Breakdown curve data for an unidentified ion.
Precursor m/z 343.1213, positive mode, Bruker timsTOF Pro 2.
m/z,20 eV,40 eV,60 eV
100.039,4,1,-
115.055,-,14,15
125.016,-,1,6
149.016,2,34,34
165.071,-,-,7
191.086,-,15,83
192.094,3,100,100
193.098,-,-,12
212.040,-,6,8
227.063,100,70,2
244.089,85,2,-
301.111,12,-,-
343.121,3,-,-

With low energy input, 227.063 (C15H12Cl+) is the prominent product ion; with high energy input, 192.094 (C15H12+) is.
How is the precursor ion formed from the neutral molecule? [M+H]+
Fragmentation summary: 301.111 C17H18ClN2O+; 244.089 C15H15ClN+; 227.063 C15H12Cl+; 192.094 C15H12+; 191.086 C15H11+; 149.016 C9H6Cl+; 115.055 C9H7+
What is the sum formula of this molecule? C19H19ClN2O2
Report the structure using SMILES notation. CC(=O)NCC(=O)N1Cc2cc(Cl)ccc2CC1c1ccccc1
